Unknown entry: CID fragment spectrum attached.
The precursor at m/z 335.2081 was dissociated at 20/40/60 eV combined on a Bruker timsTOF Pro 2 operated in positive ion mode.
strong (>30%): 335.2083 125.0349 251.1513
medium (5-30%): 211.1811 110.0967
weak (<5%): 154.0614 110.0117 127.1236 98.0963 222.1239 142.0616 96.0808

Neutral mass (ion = [M+H]+): 335.2081 - 1.0073 = 334.2008 Da.
Accurate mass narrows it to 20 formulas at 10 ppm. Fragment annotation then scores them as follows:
C17H26N4O3 +1.0 ppm, 100%
C10H26N10OS -1.1 ppm, 40%
C12H27ClN8O +3.6 ppm, 99%
C11H27N8O2P +4.1 ppm, 85%
C10H23FN10O2 +5.6 ppm, 87%
C17H26N4O3 (+1.0 ppm, RDBE 7) gives the best fit to the product ions.
The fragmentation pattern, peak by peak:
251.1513 C12H19N4O2+, loss of C5H8O
211.1811 C12H23N2O+, loss of C5H4N2O2
154.0614 C6H8N3O2+, loss of C11H19NO
125.0349 C5H5N2O2+, loss of C12H22N2O
110.0967 C7H12N+, loss of C10H15N3O3
Structure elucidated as COc1cc(C(=O)N2CCC3(CCN(C(=O)CC(C)C)C3)C2)n[nH]1; its formula is C17H26N4O3.
